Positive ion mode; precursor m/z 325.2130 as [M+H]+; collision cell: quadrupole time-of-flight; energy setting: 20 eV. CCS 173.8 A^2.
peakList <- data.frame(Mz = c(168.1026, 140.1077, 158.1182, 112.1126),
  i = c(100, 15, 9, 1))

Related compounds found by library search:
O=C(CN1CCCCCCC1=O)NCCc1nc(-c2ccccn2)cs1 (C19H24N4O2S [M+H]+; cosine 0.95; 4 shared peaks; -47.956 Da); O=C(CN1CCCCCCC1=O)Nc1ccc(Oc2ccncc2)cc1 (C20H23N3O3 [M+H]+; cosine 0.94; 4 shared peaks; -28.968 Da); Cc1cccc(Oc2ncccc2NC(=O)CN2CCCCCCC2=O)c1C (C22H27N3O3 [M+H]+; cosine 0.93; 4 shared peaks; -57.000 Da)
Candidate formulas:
C17H28N2O4 (+2.5 ppm), C17H31ClF2O (+7.9 ppm), C16H31F2O2P (+8.5 ppm); 22 CHNOPSFCl formulas within 10 ppm
What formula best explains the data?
C17H28N2O4
Best-matching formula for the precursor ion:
C17H29N2O4+
Proposed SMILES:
O=C(O)CCC1CCCCN1C(=O)CN1CCCCCCC1=O
